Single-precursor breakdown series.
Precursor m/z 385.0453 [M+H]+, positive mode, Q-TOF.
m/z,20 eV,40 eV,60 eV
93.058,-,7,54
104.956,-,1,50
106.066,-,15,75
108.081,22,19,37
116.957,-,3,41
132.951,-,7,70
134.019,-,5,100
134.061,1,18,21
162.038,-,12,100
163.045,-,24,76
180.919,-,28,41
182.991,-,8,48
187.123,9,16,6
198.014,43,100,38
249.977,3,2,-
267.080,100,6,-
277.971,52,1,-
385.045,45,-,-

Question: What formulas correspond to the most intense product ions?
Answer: 277.971 C9H9ClNO3S2+, 267.080 C12H15N2O3S+, 187.123 C12H15N2+, 180.919 C4H2ClO2S2+, 134.061 C8H8NO+, 116.957 C4H2ClS+, 108.081 C7H10N+, 106.066 C7H8N+
Question: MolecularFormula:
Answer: C16H17ClN2O3S2
Question: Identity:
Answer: 1-[(3-chlorothiophen-2-yl)sulfonyl]-N-methyl-N-phenylpyrrolidine-3-carboxamide
Question: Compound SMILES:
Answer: CN(C(=O)C1CCN(S(=O)(=O)c2sccc2Cl)C1)c1ccccc1
